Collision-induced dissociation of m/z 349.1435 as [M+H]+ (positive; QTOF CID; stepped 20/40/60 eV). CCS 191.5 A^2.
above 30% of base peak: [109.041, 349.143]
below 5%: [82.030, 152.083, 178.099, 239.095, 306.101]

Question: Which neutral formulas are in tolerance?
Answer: C14H24N2O6S (+2.1 ppm), C17H21ClN4O2 (+2.6 ppm), C12H21ClF4N4O (+6.4 ppm), C10H18ClFN10O (+7.1 ppm); 82 CHNOPSFCl formulas within 10 ppm
Question: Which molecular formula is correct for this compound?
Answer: C17H21ClN4O2
Question: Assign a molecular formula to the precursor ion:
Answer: C17H22ClN4O2+
Question: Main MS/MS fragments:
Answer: 306.101 C15H17ClN3O2+
Question: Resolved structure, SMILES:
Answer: Cn1cc(C(=O)N2CCN(CCOc3ccc(Cl)cc3)CC2)cn1
